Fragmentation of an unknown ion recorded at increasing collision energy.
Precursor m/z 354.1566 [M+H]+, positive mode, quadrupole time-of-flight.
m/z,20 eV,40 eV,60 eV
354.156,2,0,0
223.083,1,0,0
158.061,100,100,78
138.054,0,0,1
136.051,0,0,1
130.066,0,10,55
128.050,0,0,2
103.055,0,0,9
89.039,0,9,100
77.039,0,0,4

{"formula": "C18H19N5O3", "smiles": "Cn1c(C(=O)N2CC3COCC3(c3nnc(N)o3)C2)cc2ccccc21", "name": "5-[(3aS,6aS)-5-(1-methyl-1H-indole-2-carbonyl)-hexahydro-1H-furo[3,4-c]pyrrol-3a-yl]-1,3,4-oxadiazol-2-amine"}
